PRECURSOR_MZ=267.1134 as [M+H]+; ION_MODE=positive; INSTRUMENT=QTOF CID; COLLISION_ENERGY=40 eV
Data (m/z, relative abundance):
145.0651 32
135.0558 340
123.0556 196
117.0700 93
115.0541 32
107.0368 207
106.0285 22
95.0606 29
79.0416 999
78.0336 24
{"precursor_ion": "C16H15N2O2+", "formula": "C16H14N2O2", "smiles": "O=C(NCCc1cc2ccccc2o1)c1ccncc1", "name": "N-[2-(1-benzofuran-2-yl)ethyl]pyridine-4-carboxamide"}
